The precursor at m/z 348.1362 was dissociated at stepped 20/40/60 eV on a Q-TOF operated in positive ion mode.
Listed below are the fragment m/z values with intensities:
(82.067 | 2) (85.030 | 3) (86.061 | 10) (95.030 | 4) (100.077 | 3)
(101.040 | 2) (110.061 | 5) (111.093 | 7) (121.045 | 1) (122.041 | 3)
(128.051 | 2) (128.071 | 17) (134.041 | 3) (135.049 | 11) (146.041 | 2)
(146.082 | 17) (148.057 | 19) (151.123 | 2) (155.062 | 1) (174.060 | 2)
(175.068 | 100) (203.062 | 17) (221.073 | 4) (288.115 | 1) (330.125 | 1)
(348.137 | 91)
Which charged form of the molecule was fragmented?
[M+H]+
Candidate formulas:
C19H22ClNO3 (+0.3 ppm), C17H18FN3O4 (+2.3 ppm), C9H22FN5O6S (+4.2 ppm); 73 CHNOPSFCl formulas within 10 ppm
Deduce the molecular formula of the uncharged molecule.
C17H18FN3O4
Report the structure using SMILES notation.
O=C(O)CC1CN(C(=O)Cc2ccn(-c3ccc(F)cc3)n2)CCO1
